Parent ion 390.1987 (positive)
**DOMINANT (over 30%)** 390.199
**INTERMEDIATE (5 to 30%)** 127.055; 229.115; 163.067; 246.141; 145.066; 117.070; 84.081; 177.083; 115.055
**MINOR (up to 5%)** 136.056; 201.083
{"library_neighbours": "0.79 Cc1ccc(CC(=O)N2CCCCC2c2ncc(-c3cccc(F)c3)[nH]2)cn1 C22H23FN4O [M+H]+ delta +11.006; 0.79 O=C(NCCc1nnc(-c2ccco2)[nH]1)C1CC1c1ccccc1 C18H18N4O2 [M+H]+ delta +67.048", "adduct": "[M+H]+", "neutral_mass": "389.1903", "formula": "C24H24FN3O", "fragments": "246.141 C14H17FN3+; 229.115 C14H14FN2+; 177.083 C10H10FN2+; 163.067 C9H8FN2+; 145.066 C10H9O+; 117.070 C9H9+; 115.055 C9H7+; 84.081 C5H10N+", "smiles": "O=C(C1CC1c1ccccc1)N1CCCCC1c1nc(-c2cccc(F)c2)c[nH]1", "instrument": "Bruker timsTOF Pro 2", "collision_energy": "20/40/60 eV combined", "ccs": "201.8"}
